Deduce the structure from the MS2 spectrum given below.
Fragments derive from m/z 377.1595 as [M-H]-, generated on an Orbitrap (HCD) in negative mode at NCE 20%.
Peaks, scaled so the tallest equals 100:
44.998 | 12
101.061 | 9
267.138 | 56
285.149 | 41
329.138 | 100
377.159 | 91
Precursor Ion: C20H25O7-
Fragments: 329.138 C19H21O5-; 285.149 C18H21O3-; 267.138 C18H19O2-
Formula: C20H26O7
Rdbe: 8
Groups: lactone; alcohol; furan
Name: challenge-201
Smiles: C1CC2(O)COC3CC(C)C4(CC(c5ccoc5)OC4=O)C(C1O)C32CO
